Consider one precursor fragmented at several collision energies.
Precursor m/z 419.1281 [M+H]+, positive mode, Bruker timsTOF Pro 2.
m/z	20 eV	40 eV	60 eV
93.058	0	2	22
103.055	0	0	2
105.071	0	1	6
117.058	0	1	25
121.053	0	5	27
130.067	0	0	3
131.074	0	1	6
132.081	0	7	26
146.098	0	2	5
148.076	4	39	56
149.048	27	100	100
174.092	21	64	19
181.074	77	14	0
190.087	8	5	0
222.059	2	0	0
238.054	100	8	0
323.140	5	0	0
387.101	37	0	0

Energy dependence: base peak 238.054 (C11H12NO3S+) at low CE -> 149.048 (C8H7NO2+) at high CE.
Question: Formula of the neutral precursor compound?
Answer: C20H22N2O6S
Question: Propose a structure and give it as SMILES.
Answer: COC(=O)c1ccc(C)c(NS(=O)(=O)c2ccc3c(c2)CC(C)N3C(C)=O)c1O
